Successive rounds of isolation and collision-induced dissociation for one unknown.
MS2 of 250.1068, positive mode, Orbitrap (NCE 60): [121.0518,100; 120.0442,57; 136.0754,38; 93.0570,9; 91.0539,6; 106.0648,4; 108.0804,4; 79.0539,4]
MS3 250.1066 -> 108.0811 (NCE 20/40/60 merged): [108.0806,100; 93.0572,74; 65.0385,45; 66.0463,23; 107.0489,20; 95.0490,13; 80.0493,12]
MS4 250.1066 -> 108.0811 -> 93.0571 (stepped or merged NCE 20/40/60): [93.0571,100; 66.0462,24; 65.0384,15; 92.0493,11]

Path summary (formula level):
C13H16NO4+ -(C6H6O4)-> C7H10N+ -(CH3)-> C6H7N+
Precursor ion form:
[M+H]+
What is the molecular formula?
C13H15NO4
Connectivity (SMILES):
COc1ccccc1N1CC(C(=O)O)CCC1=O
